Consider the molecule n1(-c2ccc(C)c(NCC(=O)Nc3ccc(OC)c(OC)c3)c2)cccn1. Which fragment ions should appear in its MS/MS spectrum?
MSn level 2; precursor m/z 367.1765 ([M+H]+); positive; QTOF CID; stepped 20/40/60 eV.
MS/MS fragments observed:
131.071 (40) 157.076 (51)(C10H9N2+) 158.084 (70)(C10H10N2+)
159.092 (62)(C10H11N2+) 170.078 (35) 171.080 (63)
186.103 (999)(C11H12N3+) 367.177 (131)(C20H23N4O3+)
Ion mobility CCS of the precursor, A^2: 182.3
